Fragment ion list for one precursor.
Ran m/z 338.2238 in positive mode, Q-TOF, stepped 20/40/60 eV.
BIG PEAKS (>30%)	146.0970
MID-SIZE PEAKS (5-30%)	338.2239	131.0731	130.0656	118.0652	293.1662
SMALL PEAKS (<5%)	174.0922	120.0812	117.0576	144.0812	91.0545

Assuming [M+H]+, what neutral mass results? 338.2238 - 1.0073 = 337.2165 Da.
Within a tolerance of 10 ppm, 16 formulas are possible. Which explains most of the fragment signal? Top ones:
C18H28FN3O2 -0.1 ppm, 100%
C19H32NO2P -1.6 ppm, 97%
C21H27N3O +3.3 ppm, 100%
C18H31N3OS -6.7 ppm, 97%
Coverage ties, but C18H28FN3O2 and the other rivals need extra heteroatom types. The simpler C21H27N3O is right (+3.3 ppm; RDBE 10).
Candidate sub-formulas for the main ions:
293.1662 C19H21N2O+, loss of dimethylamine or ethylamine (C2H7N)
174.0922 C11H12NO+, loss of C10H16N2
146.0970 C10H12N+, loss of C11H16N2O
131.0731 C9H9N+, loss of C12H19N2O
130.0656 C9H8N+, loss of C12H20N2O
120.0812 C8H10N+, loss of C13H18N2O
118.0652 C8H8N+, loss of C13H20N2O
117.0576 C8H7N+, loss of C13H21N2O
Bond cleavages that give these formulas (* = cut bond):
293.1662 *CCc1ccc(NC(=O)C2CCN(C)c3ccccc32)cc1
174.0922 *C(=O)C1CCN(C)c2ccccc21
146.0970 *C1CCN(C)c2ccccc21
131.0731 *C1CCN(*)c2ccccc21
The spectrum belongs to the C21H27N3O compound N(C(=O)C1CCN(C)c2ccccc21)c1ccc(CCN(C)C)cc1.
